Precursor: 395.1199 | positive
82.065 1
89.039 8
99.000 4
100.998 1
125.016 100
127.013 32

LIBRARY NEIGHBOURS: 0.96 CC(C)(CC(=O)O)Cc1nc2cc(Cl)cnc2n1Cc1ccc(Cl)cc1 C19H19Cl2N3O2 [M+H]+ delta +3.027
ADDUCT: [M+H]+
CANDIDATE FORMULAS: C19H23ClN2O3S (+2.1 ppm), C15H22ClF2N4O2P (-2.7 ppm), C28H14N2O (+5.1 ppm); 186 CHNOPSFCl formulas within 10 ppm
FORMULA: C19H23ClN2O3S
PRECURSOR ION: C19H24ClN2O3S+
FRAGMENTS: 89.039 C7H5+
SMILES: S(=O)(=O)(NC1CCN(Cc2ccc(Cl)cc2)CC1)c1ccccc1OC
INSTRUMENT: Bruker timsTOF Pro 2
COLLISION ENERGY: 60 eV
CCS: 190.3
